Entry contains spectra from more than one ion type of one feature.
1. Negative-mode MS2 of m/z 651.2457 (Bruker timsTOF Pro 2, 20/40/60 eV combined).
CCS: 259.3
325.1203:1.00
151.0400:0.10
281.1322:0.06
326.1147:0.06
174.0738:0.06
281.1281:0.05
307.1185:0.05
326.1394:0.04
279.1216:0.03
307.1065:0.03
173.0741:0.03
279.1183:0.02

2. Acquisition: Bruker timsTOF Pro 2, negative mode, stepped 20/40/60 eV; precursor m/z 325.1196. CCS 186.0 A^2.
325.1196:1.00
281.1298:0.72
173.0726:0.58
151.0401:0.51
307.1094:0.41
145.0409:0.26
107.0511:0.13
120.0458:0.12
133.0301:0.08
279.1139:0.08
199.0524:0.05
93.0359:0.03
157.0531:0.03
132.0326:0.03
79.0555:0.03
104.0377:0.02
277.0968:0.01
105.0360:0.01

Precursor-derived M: 326.1265 from 651.2457 as [2M-H]-, 326.1269 from 325.1196 as [M-H]-.
Question: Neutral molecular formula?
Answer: C18H18N2O4
Question: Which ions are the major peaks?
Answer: from the [M-H]- precursor, 307.1094 C18H15N2O3-, 281.1298 C17H17N2O2-, 173.0726 C10H9N2O-, 151.0401 C8H7O3-, 145.0409 C8H5N2O-
Question: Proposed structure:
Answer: O=C(O)C1CC=CCC1C(=O)Nc1ccc2oc(C3CC3)nc2c1
Question: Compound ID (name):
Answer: 6-[(2-cyclopropyl-1,3-benzoxazol-5-yl)carbamoyl]cyclohex-3-ene-1-carboxylic acid
